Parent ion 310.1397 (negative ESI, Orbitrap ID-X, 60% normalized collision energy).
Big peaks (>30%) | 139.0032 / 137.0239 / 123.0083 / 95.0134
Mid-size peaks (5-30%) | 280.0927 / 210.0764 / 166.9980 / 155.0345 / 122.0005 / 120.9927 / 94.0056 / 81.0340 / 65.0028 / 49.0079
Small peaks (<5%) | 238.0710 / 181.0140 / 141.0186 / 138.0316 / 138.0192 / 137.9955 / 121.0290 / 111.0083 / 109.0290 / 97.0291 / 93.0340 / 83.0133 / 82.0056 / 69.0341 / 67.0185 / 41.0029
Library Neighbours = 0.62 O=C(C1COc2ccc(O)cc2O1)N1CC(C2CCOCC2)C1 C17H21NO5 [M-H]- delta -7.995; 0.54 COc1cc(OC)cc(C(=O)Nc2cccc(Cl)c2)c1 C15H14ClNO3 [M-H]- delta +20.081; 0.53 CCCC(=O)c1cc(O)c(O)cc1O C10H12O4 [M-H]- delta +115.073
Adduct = [M-H]-
Candidate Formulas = C15H22FN3OS (+0.7 ppm), C17H26ClNS (-1.5 ppm), C14H24ClF2NO2 (+2.0 ppm), C14H21N3O5 (-3.7 ppm), C10H17F4N7 (-3.8 ppm); 12 CHNOPSFCl formulas within 5 ppm
Formula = C14H21N3O5
Fragments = 280.0927 C12H14N3O5-; 155.0345 C7H7O4-; 137.0239 C7H5O3-; 81.0340 C5H5O-; 65.0028 C4HO-
Np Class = Shikimates and Phenylpropanoids > Phenolic acids (C6-C1) > Simple phenolic acids
Smiles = COc1cc(C(=O)OCCCCN=C(N)N)cc(OC)c1O
Name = Leonurine
Main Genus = Leonurus
